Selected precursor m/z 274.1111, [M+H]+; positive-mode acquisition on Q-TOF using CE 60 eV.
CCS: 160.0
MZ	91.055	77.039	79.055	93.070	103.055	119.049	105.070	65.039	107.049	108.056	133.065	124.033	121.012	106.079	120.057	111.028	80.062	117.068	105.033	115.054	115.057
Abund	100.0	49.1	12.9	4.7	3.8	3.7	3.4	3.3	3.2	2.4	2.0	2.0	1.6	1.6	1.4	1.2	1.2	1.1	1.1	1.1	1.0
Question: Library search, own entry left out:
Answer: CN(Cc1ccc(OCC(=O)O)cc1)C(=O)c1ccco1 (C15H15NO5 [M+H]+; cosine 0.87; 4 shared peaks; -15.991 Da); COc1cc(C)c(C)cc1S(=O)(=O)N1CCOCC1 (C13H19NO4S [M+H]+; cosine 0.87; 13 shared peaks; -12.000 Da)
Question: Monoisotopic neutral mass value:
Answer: 273.1035
Question: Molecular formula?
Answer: C12H19NO4S
Question: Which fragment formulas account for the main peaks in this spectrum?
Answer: 119.049 C8H7O+, 103.055 C8H7+, 93.070 C7H9+, 91.055 C7H7+, 77.039 C6H5+
Question: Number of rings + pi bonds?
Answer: 4
Question: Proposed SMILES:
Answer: CCOc1cc(C)c(C)cc1S(=O)(=O)NCCO
